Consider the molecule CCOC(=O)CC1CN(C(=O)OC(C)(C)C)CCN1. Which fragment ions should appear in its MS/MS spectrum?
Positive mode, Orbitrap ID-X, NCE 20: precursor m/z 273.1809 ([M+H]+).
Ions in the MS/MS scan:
• m/z=57.0699 | y=131
• m/z=85.0759 | y=386
• m/z=113.0596 | y=74
• m/z=127.0865 | y=25
• m/z=129.0658 | y=151
• m/z=157.0971 | y=30
• m/z=173.1284 | y=1000
• m/z=217.1183 | y=635
